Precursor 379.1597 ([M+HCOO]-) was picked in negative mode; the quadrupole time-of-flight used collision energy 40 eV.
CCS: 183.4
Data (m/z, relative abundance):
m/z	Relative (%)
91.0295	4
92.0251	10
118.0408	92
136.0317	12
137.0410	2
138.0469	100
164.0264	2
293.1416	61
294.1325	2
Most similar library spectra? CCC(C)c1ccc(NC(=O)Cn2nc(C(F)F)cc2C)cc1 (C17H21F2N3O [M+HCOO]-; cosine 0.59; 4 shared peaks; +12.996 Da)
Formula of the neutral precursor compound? C14H21F3N4O2
Precursor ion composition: C15H22F3N4O4-
Annotation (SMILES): CCC1CN(C(=O)NCc2nccn2CC(F)(F)F)CC(C)O1
